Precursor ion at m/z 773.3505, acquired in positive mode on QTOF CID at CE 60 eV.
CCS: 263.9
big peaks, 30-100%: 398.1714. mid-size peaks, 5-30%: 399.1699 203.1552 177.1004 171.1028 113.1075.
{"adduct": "[2M+Na]+", "neutral_mass": "375.1794", "formula": "C19H25N3O5", "precursor_ion": "C38H50N6NaO10+", "fragments": "177.1004 C8H14N2NaO+, 113.1075 C6H13N2+", "rdbe": "9", "smiles": "COc1ccc(C(=O)NCC(=O)N2CCCC2C(=O)NC2CC2)cc1OC"}
